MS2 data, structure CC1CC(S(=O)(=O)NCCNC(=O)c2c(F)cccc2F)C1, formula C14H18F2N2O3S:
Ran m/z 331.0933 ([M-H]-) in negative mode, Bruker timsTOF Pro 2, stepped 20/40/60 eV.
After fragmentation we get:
73.009 60
93.015 741
113.020 573
217.066 999
331.093 70
